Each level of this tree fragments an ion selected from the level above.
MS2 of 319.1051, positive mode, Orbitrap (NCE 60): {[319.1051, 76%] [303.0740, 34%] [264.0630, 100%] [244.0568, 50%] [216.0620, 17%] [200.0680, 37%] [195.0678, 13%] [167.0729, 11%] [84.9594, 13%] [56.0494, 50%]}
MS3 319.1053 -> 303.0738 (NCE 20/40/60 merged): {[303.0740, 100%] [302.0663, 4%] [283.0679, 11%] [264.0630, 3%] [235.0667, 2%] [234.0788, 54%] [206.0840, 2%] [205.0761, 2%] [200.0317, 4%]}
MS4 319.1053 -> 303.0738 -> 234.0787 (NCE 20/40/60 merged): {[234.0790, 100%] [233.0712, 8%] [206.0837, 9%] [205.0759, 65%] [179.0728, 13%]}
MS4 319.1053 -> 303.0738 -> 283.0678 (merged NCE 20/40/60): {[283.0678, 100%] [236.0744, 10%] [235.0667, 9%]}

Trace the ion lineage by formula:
C17H14F3N2O+ -(CH4)-> C16H10F3N2O+ -(CF3)-> C15H10N2O+
C17H14F3N2O+ -(CH4)-> C16H10F3N2O+ -(FH)-> C16H9F2N2O+
1. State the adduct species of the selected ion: [M+H]+
2. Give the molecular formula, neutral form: C17H13F3N2O
3. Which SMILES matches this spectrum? CCc1nc(=O)c2ccccc2n1-c1cccc(C(F)(F)F)c1
